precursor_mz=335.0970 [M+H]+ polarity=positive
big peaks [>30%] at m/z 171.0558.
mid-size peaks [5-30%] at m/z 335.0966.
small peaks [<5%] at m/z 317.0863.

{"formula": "C18H14N4OS", "groups": "amide, nitrile, benzene ring, thiophene, pyrazole", "smiles": "N#Cc1c(NC(=O)c2ccn(-c3ccccc3)n2)sc2c1CCC2", "instrument": "Bruker timsTOF Pro 2", "collision_energy": "20 eV", "ccs": "182.8"}
